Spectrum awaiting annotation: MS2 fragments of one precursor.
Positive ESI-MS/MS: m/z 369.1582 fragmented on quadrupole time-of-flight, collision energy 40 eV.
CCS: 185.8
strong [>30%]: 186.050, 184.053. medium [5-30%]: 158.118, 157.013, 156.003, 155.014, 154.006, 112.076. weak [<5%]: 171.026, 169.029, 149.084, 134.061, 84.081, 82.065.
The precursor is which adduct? [M+H]+. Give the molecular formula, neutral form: C18H25ClN2O4. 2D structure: CCOC(=O)C1CCN(C(=O)C(C)Nc2cc(Cl)ccc2OC)CC1.
